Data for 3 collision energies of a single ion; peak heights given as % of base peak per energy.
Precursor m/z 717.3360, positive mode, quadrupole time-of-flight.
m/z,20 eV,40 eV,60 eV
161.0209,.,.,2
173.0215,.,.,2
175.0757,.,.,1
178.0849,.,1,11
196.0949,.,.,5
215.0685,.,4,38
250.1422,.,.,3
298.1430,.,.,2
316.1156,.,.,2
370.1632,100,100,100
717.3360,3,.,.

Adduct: [2M+Na]+
Formula: C19H25NO5
Smiles: O=C(O)CCN(C(=O)c1ccccc1OCC1CC1)C1CCOCC1
